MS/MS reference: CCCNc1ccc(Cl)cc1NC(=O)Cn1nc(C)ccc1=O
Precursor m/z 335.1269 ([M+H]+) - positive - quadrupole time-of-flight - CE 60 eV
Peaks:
strong (>30%): 123.056 [C6H7N2O+] 95.061 [C5H7N2+]
medium (5-30%): 179.037 [C9H8ClN2+] 105.045 [C6H5N2+] 96.044 80.050
weak (<5%): 167.037 [C8H8ClN2+] 166.030 165.022 [C8H6ClN2+] 121.040 [C6H5N2O+] 94.029 [C5H4NO+] 68.049
CCS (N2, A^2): 178.0
